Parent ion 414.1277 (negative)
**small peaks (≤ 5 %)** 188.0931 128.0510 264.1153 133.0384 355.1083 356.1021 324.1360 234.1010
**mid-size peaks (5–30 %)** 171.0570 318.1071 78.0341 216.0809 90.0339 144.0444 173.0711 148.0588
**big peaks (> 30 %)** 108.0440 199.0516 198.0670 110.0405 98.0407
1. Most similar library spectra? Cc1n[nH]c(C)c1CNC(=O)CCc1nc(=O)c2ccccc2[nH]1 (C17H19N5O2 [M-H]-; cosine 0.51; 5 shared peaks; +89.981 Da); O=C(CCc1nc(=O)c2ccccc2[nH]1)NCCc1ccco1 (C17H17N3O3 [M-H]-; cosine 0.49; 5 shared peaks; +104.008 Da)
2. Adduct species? [M+HCOO]-
3. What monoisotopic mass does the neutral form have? 369.1300
4. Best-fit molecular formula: C17H18F3N3O3
5. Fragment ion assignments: 199.0516 C11H7N2O2-; 198.0670 C11H8N3O-; 173.0711 C10H9N2O-; 171.0570 C7H8FN2O2-; 148.0588 C6H8F2NO-; 144.0444 C9H6NO-; 108.0440 C6H6NO-; 78.0341 C5H4N-
6. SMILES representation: O=C(NCc1coc(-c2ccccc2)n1)N1CC(CO)C(C(F)(F)F)C1
7. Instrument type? Bruker timsTOF Pro 2
8. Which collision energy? 40 eV
9. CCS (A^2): 196.0
